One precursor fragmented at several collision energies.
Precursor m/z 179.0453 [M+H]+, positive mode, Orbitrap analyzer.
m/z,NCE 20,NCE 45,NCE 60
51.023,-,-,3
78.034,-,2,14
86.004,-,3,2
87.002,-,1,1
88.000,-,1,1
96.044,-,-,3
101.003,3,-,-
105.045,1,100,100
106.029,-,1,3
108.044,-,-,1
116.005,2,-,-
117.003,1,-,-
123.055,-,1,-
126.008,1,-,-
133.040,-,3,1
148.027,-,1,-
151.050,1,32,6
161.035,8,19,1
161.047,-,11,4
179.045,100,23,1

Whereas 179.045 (C8H7N2O3+) is the most intense fragment under gentle conditions, 105.045 (C6H5N2+) prevails under harsh ones.
{"fragments": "161.035 C8H5N2O2+, 151.050 C7H7N2O2+, 105.045 C6H5N2+", "formula": "C8H6N2O3", "smiles": "O=C(O)c1cccc2[nH]c(=O)[nH]c12"}
